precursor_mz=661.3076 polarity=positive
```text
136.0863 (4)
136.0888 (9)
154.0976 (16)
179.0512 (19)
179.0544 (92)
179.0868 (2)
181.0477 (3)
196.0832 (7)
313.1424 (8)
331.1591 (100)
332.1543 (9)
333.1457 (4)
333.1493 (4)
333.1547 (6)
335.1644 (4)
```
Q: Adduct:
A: [2M+H]+
Q: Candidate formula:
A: C17H22N4OS
Q: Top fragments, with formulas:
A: 331.1591 C17H23N4OS+; 179.0512 C10H11OS+; 136.0863 C7H10N3+
Q: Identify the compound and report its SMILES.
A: n12c(C)nnc1CCC(NC(=O)c1cc3c(s1)CCC(C)C3)C2
Q: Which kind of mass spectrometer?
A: Bruker timsTOF Pro 2
Q: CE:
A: 60 eV
Q: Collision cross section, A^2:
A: 274.5
